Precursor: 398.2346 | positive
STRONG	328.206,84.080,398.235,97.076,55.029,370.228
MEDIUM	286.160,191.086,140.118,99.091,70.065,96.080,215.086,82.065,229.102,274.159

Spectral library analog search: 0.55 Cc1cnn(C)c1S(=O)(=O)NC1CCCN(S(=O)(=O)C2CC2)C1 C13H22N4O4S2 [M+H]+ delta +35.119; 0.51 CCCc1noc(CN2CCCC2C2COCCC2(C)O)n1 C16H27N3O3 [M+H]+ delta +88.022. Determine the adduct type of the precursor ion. [M+H]+. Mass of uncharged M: 397.2266. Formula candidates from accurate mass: C16H36ClN5O2S (-1.3 ppm), C25H27N5 (+1.7 ppm), C14H30ClF2N9 (-1.9 ppm), C19H29F2N5O2 (-4.0 ppm); 22 CHNOPSFCl formulas within 5 ppm. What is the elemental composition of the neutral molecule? C25H27N5. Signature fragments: 84.080 = tetrahydropyridinium (piperidine type). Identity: AT-56. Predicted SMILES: C1=Cc2ccccc2C(=C2CCN(CCCCc3nn[nH]n3)CC2)c2ccccc21. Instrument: Orbitrap ID-X. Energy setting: merged NCE 20/30/60.
